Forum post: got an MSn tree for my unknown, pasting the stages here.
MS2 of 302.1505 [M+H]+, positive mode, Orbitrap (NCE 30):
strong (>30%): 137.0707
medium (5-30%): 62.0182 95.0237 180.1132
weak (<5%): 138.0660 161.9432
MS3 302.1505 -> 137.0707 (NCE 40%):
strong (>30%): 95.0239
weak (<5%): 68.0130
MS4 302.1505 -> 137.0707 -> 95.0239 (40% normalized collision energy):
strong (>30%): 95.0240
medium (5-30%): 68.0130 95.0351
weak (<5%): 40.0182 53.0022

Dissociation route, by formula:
C16H20N3O3+ -(C9H11NO2)-> C7H9N2O+ -(C3H6)-> C4H3N2O+
{"formula": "C16H19N3O3", "smiles": "Oc1ccc2c(c1)OCCN(C(=O)c1cnn(C(C)C)c1)C2"}
